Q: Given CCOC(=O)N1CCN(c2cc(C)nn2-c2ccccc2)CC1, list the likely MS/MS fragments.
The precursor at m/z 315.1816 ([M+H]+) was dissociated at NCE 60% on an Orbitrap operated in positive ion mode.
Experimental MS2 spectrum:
(68.0492, 25) [C4H6N+], (70.0649, 31) [C4H8N+], (111.0913, 16) [C6H11N2+], (130.0650, 24), (133.0758, 16) [C8H9N2+], (159.0913, 23) [C10H11N2+], (202.1349, 19), (243.1608, 100) [C14H19N4+]
